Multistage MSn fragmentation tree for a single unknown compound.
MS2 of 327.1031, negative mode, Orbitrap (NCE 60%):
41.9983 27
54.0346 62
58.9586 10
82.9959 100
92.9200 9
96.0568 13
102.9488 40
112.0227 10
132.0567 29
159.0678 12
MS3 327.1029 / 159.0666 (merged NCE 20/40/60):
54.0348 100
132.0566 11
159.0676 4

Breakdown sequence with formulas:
C15H15N6OS-, minus C7H8N2OS gives C8H7N4-
1. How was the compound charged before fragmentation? [M-H]-
2. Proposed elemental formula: C15H16N6OS
3. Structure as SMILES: Cn1nc(-c2cnccn2)cc1CNC(=O)NCc1cccs1
